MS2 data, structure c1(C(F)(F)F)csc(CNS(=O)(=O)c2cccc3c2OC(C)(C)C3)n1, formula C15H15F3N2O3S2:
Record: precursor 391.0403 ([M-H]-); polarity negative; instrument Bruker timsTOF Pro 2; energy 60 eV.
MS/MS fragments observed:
peakList:
  81.976: 100  # C3NS-
  131.972: 10  # C4F2NS-
  151.979: 9  # C4HF3NS-
  88.001: 3
CCS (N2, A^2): 182.7
